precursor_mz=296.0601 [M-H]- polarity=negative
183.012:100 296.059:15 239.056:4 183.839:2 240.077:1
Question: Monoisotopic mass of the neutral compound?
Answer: 297.0671
Question: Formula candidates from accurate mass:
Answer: C13H15NO5S (+1.0 ppm), C12H18Cl2FNO2 (-8.4 ppm), C19H8FN3 (-9.6 ppm); 48 CHNOPSFCl formulas within 10 ppm
Question: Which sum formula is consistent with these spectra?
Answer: C13H15NO5S
Question: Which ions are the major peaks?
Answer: 183.012 C8H7O3S-
Question: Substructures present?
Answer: carboxylic acid; sulfonamide; benzene ring
Question: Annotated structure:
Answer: C=CCN(CC(=O)O)S(=O)(=O)c1ccc2c(c1)CCO2
Question: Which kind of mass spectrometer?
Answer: Bruker timsTOF Pro 2
Question: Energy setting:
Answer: 20 eV
Question: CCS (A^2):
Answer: 171.7
